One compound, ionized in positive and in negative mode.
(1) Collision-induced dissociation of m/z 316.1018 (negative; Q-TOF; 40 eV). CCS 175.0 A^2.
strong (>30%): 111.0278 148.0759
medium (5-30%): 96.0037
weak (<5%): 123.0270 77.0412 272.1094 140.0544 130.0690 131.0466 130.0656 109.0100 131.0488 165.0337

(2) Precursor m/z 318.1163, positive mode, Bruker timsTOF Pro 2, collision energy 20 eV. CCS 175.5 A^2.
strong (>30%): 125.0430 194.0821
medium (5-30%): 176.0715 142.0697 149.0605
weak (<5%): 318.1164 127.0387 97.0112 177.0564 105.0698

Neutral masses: 317.1091 from 316.1018 as [M-H]-; 317.1090 from 318.1163 as [M+H]+.
- Write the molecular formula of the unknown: C17H19NO3S
- For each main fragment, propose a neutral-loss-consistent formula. from the [M-H]- precursor, 148.0759 C9H10NO-; 123.0270 C7H7S-; 111.0278 C6H7S-; 96.0037 C5H4S-; 77.0412 C6H5-
- Propose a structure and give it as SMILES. CC(CNC(=O)CCc1ccc(C(=O)O)cc1)c1cccs1
